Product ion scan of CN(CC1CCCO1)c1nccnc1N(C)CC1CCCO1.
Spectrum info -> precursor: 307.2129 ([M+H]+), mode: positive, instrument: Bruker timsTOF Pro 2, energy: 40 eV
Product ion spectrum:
strong (>30%): 85.066 149.083 151.098 163.098 194.129 221.140 223.156 307.213
medium (5-30%): 108.056 110.072 122.072 135.067 136.074 138.090 139.098 233.141
